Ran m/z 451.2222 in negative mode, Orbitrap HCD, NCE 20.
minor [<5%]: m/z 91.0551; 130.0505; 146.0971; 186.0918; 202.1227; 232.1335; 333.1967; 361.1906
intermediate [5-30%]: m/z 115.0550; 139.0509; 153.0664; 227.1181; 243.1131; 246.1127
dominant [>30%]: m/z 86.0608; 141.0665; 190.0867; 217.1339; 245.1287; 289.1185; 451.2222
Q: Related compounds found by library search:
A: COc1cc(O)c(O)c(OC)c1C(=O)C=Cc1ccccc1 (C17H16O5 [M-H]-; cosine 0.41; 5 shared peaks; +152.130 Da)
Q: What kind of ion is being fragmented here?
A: [M-H]-
Q: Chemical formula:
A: C26H32N2O5
Q: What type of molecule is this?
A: Peptoid-peptide hybrids
Q: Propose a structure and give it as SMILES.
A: CCOC(=O)C(CCc1ccccc1)NC(C)C(=O)N(CC(=O)O)C1Cc2ccccc2C1
Q: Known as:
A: Delapril
